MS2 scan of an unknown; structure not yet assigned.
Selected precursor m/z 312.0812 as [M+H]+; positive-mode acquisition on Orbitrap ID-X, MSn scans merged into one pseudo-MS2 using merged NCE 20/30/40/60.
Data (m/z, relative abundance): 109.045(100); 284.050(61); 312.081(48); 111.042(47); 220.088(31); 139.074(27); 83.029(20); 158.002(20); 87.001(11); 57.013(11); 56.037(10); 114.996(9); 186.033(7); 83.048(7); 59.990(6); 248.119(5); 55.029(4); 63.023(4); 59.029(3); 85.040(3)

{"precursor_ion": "C13H15FN3O3S+", "fragments": "284.050 C11H11FN3O3S+; 186.033 C6H8N3O2S+; 158.002 C4H4N3O2S+; 139.074 C6H9N3O+; 111.042 C4H5N3O+; 109.045 C7H6F+; 83.048 C3H5N3+", "formula": "C13H14FN3O3S", "groups": "sulfonamide, benzene ring, pyrimidine, aryl fluoride", "smiles": "CCOc1ncc(NS(=O)(=O)Cc2ccccc2F)cn1"}
